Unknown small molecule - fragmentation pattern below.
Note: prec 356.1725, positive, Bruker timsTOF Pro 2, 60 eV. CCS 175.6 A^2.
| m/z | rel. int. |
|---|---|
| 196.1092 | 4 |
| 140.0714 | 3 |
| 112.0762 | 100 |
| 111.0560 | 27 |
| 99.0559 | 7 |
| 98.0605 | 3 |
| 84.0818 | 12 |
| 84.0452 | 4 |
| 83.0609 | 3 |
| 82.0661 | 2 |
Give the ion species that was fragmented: [M+H]+
What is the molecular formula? C18H21N5O3
Which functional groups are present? tertiary amine; benzene ring; morpholine
SMILES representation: Cc1nnc(C2CN(Cc3nc(Cc4ccccc4)no3)CC(C)O2)o1
